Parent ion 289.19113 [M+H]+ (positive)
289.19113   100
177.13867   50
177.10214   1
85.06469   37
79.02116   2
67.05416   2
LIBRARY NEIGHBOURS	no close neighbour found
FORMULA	C17H24N2O2
SMILES	O=C(C1CCCCO1)N1CCC(Cc2cccnc2)CC1
INSTRUMENT	Orbitrap ID-X
COLLISION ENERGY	NCE 20%
